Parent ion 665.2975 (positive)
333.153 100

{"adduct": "[2M+H]+", "neutral_mass": "332.1449", "formula": "C17H18F2N4O", "instrument": "Bruker timsTOF Pro 2", "collision_energy": "40 eV", "ccs": "246.9"}
